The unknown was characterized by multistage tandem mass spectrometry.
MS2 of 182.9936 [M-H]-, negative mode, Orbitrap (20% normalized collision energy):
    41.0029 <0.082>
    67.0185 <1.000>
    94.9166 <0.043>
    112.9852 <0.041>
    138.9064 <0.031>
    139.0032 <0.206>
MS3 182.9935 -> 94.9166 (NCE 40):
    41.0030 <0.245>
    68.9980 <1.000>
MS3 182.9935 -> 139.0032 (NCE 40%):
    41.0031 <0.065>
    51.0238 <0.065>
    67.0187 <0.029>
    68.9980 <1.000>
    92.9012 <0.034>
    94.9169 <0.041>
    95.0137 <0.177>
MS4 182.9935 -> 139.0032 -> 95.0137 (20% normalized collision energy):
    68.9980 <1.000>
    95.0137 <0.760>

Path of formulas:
C7H3O6- -(CO2)-> C6H3O4- -(CO2)-> C5H3O2-
1. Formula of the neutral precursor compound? C7H4O6
2. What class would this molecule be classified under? Pyrans / Pyranones and derivatives
3. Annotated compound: Chelidonic acid
4. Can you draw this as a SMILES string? O=C(O)c1cc(=O)cc(C(=O)O)o1
